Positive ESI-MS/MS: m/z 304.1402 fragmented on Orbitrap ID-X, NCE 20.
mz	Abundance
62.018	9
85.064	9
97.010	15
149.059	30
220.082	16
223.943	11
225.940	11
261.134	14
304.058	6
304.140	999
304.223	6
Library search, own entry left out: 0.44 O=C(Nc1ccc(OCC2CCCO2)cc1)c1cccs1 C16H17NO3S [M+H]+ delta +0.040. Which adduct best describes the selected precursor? [M+H]+. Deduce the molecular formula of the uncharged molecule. C14H17N5O3. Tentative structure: Cc1cn2c3c(=O)[nH]c(=O)n(C)c3nc2n1CC1CCCO1. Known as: 4,7-dimethyl-6-(oxolan-2-ylmethyl)purino[7,8-a]imidazole-1,3-dione.
